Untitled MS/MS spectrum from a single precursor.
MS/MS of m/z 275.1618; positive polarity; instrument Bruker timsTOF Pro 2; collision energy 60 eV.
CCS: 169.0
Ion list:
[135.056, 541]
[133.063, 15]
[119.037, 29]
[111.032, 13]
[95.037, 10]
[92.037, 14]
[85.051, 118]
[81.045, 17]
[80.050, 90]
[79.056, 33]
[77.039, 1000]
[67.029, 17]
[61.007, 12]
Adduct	[M+H]+
Neutral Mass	274.1542
Precursor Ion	C13H19N6O+
Fragments	135.056 C7H7N2O+; 85.051 C2H5N4+
Formula	C13H18N6O
Rdbe	8
Groups	amide, pyrazole
Smiles	n1c(C(=O)Nc2nnc[nH]2)cc(C2CC2)n1C(C)(C)C
